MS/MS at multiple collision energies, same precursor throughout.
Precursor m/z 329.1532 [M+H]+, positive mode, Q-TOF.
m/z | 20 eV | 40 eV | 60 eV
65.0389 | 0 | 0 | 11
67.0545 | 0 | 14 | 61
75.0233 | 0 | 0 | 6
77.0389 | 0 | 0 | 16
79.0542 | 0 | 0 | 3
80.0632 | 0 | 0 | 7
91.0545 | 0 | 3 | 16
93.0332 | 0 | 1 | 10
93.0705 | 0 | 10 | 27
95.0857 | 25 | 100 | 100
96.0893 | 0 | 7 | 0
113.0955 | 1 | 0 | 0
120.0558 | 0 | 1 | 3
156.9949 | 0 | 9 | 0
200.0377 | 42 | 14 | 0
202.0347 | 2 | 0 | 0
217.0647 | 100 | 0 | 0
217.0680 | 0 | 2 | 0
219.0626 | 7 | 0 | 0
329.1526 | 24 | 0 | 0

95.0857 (C7H11+) becomes the base peak at high energy, while 217.0647 (C8H13N2O3S+) holds that role at low energy.
{"fragments": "217.0647 C8H13N2O3S+; 200.0377 C8H10NO3S+; 95.0857 C7H11+; 93.0705 C7H9+; 91.0545 C7H7+; 77.0389 C6H5+; 67.0545 C5H7+; 65.0389 C5H5+", "formula": "C15H24N2O4S", "smiles": "NS(=O)(=O)c1ccc(OCCNC2(CCO)CCCC2)cc1"}
